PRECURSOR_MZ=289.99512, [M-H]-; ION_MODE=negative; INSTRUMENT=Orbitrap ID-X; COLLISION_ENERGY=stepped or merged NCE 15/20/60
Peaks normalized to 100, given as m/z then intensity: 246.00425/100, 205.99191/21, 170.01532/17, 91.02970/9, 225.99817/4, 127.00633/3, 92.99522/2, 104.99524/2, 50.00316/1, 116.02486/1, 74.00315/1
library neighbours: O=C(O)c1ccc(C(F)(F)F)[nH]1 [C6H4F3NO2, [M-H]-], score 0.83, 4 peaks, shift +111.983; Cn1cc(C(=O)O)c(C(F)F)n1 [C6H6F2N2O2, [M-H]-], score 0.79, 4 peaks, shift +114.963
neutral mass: 291.0022
candidate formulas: C10H5ClF3N3O2 (+0.5 ppm), C6H6F4N3O4P (-2.8 ppm), C10H10FNO4S2 (-3.9 ppm), C8H4F3N5O2S (-4.8 ppm); 29 CHNOPSFCl formulas within 5 ppm
formula: C10H5ClF3N3O2
fragments: 246.00425 C9H4ClF3N3-, 225.99817 C9H3ClF2N3-, 205.99191 C9H2ClFN3-
groups: carboxylic acid; pyridine; pyrazole; trifluoromethyl; aryl chloride
smiles: O=C(O)c1cnn(-c2ncccc2Cl)c1C(F)(F)F
